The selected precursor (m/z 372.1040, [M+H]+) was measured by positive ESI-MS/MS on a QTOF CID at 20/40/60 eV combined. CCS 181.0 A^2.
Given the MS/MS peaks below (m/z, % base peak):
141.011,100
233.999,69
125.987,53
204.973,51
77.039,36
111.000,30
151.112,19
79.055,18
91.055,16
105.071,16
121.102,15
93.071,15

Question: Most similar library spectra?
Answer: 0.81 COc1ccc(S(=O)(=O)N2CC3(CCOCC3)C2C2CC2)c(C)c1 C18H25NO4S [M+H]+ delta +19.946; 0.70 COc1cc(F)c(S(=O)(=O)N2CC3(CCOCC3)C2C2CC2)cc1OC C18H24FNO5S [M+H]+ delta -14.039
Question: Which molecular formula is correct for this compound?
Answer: C17H22ClNO4S
Question: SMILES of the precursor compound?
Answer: COc1ccc(Cl)c(S(=O)(=O)N2CC3(CCOCC3)C2C2CC2)c1
